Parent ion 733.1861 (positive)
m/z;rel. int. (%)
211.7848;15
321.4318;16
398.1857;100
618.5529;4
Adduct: [2M+Na]+. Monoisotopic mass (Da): 355.0991. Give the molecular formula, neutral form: C18H17N3O3S. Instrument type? Bruker timsTOF Pro 2. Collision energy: 60 eV. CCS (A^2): 284.6.
